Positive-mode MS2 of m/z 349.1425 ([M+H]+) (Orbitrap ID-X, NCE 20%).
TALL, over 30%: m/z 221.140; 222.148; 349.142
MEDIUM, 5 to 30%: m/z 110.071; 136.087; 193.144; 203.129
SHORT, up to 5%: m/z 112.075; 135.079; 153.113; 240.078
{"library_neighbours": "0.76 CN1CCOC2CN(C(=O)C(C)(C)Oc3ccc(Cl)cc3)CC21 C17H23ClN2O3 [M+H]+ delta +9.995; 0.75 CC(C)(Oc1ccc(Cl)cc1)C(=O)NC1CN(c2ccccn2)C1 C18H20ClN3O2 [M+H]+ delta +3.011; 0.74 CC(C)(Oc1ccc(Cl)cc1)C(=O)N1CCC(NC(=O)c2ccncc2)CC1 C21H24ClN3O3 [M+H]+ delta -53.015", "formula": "C17H21ClN4O2", "groups": "amide, benzene ring, aryl chloride", "smiles": "Cc1ccc(NCCNC(=O)C(C)(C)Oc2ccc(Cl)cc2)nn1"}
